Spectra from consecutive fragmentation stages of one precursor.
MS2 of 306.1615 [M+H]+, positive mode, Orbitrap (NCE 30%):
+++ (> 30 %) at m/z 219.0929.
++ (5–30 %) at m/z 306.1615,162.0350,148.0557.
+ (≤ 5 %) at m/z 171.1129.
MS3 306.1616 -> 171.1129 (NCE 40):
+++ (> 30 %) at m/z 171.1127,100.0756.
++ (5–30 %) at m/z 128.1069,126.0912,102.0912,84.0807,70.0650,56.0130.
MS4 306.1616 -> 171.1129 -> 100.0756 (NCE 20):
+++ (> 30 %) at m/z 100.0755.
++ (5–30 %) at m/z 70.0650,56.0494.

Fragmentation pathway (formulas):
C16H21FN3O2+ -(C8H6FN)-> C8H15N2O2+ -(C3H5NO)-> C5H10NO+
1. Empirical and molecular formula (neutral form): C16H20FN3O2
2. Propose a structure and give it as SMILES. O=C(NCCCN1CCOCC1)c1cc2cc(F)ccc2[nH]1
